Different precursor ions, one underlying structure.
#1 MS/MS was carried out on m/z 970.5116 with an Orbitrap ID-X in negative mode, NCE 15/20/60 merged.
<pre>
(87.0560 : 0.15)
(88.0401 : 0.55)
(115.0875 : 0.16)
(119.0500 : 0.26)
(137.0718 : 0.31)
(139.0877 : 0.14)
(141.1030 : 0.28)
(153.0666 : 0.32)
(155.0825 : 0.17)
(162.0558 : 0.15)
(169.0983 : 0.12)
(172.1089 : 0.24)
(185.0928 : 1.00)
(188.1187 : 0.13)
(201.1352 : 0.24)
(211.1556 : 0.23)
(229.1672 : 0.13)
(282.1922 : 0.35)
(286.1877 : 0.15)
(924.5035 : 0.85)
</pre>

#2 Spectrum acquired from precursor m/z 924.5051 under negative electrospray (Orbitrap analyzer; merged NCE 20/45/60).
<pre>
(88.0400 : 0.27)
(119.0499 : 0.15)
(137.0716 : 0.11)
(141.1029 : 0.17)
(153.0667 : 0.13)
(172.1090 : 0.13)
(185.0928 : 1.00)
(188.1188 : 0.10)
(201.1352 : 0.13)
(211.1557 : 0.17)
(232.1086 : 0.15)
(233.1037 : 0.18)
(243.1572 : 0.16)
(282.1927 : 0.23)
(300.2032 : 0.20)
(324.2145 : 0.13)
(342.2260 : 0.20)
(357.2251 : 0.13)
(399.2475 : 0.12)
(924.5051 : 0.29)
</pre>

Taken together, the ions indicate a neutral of 925.5134 from 970.5116 as [M+HCOO]-; 925.5124 from 924.5051 as [M-H]-.
Formula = C43H67N13O10
Fragments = from the [M+HCOO]- precursor, 924.5035 C43H66N13O10-, 185.0928 C8H13N2O3-, 141.1030 C7H13N2O-, 137.0718 C7H9N2O-, 88.0401 C3H6NO2-
Smiles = CCC(C)C(NC(=O)C(Cc1ccc(O)cc1)NC(=O)C(NC(=O)C(CCCN=C(N)N)NC(=O)CNC)C(C)C)C(=O)NC(Cc1cnc[nH]1)C(=O)N1CCCC1C(=O)NC(C)C(=O)O
